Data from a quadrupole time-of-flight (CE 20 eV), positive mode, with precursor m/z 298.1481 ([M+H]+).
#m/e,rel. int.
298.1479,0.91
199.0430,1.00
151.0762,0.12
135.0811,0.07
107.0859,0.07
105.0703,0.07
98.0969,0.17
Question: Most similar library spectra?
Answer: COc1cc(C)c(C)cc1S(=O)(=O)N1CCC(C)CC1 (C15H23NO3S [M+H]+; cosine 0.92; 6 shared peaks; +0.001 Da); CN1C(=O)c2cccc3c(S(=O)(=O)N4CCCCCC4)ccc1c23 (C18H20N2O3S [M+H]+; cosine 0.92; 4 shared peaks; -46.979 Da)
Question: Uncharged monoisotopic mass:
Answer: 297.1399
Question: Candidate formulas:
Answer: C8H23N7OS2 (+0.9 ppm), C10H18F3N5O2 (-1.5 ppm), C15H23NO3S (+3.2 ppm), C13H25F2NS2 (+4.0 ppm), C10H21F2N5OS (-9.0 ppm); 20 CHNOPSFCl formulas within 10 ppm
Question: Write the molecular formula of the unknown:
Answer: C15H23NO3S
Question: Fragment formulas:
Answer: 199.0430 C9H11O3S+; 135.0811 C9H11O+; 107.0859 C8H11+; 105.0703 C8H9+; 98.0969 C6H12N+
Question: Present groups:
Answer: methoxy, sulfonamide, benzene ring
Question: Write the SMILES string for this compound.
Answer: COc1cc(C)c(C)cc1S(=O)(=O)N1CCCCCC1
